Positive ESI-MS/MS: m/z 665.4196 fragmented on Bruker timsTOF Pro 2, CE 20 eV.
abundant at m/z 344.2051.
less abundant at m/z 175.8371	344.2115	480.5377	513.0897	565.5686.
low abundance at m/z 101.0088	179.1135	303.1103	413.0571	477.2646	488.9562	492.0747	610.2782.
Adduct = [2M+Na]+
Formula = C16H27N5O2
Fragments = 344.2051 C16H27N5NaO2+
Smiles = CC(C)(C)c1nc(CNC(=O)N2CCC3(CCOCC3)C2)n[nH]1
Name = N-[(5-tert-butyl-1H-1,2,4-triazol-3-yl)methyl]-8-oxa-2-azaspiro[4.5]decane-2-carboxamide
